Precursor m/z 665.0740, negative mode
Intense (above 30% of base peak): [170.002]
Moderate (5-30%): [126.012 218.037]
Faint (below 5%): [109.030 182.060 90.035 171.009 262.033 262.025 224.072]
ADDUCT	[2M-H]-
FORMULA	C16H12ClNO5
SMILES	O=C(O)c1cc(Cl)cc(NC(=O)C2COc3ccccc3O2)c1
INSTRUMENT	Bruker timsTOF Pro 2
COLLISION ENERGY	60 eV
CCS	253.2
